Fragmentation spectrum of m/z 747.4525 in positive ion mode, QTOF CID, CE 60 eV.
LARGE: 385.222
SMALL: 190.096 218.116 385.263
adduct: [2M+Na]+
neutral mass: 362.2318
formula: C19H30N4O3
fragments: 385.222 C19H30N4NaO3+
smiles: C(=O)(N1CCCC(C(=O)Nc2cc(C3CCOCC3)[nH]n2)C1)C(C)(C)C
